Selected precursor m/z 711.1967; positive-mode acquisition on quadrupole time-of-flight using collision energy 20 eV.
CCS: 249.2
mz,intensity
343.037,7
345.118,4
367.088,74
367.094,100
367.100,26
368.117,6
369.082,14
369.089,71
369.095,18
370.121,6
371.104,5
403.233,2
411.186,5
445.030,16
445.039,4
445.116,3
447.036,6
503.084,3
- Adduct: [2M+Na]+
- Molecular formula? C17H17ClN4O2
